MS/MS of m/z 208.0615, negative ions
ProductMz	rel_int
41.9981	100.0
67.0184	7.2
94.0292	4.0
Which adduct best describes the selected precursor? [M-H]-. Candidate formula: C10H11NO4. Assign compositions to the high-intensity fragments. 94.0292 C5H4NO-; 67.0184 C4H3O-; 41.9981 CNO-. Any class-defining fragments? 41.9981 = cyanate. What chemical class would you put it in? Organoheterocyclic compounds > Pyrrolidines. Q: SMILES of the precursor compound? O=C(O)C1CC(=O)N(Cc2ccco2)C1. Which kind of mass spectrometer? Orbitrap ID-X. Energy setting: NCE 60.
